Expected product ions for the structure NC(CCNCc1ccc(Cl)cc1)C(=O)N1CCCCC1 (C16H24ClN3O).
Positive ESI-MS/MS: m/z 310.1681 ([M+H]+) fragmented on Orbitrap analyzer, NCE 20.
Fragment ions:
| m/z | rel. int. |
|---|---|
| 310.168 | 11 |
| 225.079 | 4 |
| 169.134 | 100 |
| 125.015 | 3 |
| 86.096 | 60 |
